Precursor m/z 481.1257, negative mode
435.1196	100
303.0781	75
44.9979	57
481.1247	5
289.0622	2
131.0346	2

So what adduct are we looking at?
[M+HCOO]-
Deduce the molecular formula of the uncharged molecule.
C22H25ClO7
Fragment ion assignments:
435.1196 C22H24ClO7-; 303.0781 C17H16ClO3-
Which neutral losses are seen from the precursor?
CH2O2 (formic acid from the adduct) to 435.1196
Predicted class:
Diphenylmethanes
Annotation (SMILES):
CCOc1ccc(Cc2cc(C34OCC(CO)(O3)C(O)C(O)C4O)ccc2Cl)cc1
What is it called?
Ertugliflozin
Which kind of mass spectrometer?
Orbitrap ID-X
Energy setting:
NCE 20
